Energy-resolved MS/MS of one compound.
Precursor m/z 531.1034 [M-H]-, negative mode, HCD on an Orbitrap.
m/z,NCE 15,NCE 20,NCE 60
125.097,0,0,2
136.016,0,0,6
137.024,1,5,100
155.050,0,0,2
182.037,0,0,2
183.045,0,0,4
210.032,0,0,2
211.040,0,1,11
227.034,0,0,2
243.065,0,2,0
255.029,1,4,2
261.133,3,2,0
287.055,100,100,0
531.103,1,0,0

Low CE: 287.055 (C15H11O6-) most intense. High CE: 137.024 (C7H5O3-) most intense.
- Can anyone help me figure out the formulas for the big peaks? 287.055 C15H11O6-, 211.040 C13H7O3-, 137.024 C7H5O3-
- Top-ranked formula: C27H20N2O10
- Name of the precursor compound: Dethiosecoemestrin
- Structure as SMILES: O=C1C(=O)N(C)C(=O)C2=CC3=COC=CC(OC(=O)c4ccc(OC)c(Oc5cc(C=O)ccc5O)c4)C3N12
